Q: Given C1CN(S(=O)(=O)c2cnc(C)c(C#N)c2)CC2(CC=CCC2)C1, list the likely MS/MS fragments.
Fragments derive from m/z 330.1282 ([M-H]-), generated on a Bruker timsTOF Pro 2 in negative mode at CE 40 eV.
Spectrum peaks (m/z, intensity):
S (> 30 %): 116.038	180.000
M (5–30 %): 132.032	330.130
